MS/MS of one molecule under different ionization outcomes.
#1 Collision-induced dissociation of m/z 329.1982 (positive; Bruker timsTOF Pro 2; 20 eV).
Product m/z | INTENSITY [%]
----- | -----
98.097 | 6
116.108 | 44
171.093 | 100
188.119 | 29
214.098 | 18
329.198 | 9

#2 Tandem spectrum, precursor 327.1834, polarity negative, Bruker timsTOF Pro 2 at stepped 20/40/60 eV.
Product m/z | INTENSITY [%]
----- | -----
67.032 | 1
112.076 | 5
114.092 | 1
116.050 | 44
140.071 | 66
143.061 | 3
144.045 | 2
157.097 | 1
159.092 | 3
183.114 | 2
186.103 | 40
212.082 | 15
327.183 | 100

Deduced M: 328.1909 from 329.1982 as [M+H]+, 328.1907 from 327.1834 as [M-H]-.
Which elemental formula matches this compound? C18H24N4O2
What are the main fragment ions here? from the [M+H]+ precursor, 214.098 C12H12N3O+; 188.119 C11H14N3+; 171.093 C11H11N2+; 116.108 C6H14NO+; 98.097 C6H12N+
Write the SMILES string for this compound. CC(NC(=O)NC1CCCCC1O)c1ccccc1-n1cccn1
